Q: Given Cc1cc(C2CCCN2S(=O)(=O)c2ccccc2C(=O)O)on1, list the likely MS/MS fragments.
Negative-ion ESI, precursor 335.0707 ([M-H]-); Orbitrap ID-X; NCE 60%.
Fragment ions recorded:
63.9619=999 O2S- | 93.0340=166 C6H5O- | 141.0009=502 C6H5O2S-
